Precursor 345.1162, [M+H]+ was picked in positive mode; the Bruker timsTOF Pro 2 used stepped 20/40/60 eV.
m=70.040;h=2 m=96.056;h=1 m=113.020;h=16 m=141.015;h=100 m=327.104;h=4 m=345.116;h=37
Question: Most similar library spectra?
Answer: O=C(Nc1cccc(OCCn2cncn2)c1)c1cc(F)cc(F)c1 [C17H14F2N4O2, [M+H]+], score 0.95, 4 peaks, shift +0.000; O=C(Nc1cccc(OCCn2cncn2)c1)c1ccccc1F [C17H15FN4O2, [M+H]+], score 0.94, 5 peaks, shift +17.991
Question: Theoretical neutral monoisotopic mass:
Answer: 344.1085
Question: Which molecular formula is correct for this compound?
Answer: C17H14F2N4O2
Question: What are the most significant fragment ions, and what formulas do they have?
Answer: 327.104 C17H13F2N4O+; 141.015 C7H3F2O+; 113.020 C6H3F2+
Question: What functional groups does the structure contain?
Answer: amide, benzene ring, aryl fluoride
Question: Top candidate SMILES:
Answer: O=C(Nc1cccc(OCCn2cncn2)c1)c1ccc(F)cc1F
Question: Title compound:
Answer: 2,4-difluoro-N-{3-[2-(1H-1,2,4-triazol-1-yl)ethoxy]phenyl}benzamide
